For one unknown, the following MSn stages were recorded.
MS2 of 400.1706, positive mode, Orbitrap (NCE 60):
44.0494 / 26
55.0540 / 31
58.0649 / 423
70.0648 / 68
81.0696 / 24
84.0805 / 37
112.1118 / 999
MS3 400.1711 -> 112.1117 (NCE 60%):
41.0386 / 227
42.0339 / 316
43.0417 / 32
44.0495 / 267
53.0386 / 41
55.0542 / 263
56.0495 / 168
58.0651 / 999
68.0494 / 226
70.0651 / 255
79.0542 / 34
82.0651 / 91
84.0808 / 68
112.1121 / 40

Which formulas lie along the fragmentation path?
C18H27FN3O4S+ -(C11H13FN2O4S)-> C7H14N+
1. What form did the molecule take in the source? [M+H]+
2. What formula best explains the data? C18H26FN3O4S
3. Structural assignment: CN1CCCCC1CN1CCN(S(=O)(=O)c2cc(F)cc(C(=O)O)c2)CC1
